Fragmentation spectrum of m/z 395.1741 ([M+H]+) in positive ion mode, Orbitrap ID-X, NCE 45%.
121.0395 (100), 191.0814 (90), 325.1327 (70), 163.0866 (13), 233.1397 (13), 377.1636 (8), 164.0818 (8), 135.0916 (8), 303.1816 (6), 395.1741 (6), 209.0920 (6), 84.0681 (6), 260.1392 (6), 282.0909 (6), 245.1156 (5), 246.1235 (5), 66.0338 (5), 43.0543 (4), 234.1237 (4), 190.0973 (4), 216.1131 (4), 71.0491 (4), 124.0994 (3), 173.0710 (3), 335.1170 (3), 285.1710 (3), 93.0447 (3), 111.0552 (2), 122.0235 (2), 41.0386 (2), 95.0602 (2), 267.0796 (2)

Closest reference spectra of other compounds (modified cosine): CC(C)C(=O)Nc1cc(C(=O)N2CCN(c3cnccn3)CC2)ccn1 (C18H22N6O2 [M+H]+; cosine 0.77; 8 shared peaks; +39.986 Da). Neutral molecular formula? C18H26N4O4S. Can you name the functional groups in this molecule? amide; sulfone; tertiary amine; pyridine; piperazine. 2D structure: CC(C)C(=O)Nc1cc(C(=O)N2CCN(C3CCS(=O)(=O)C3)CC2)ccn1.
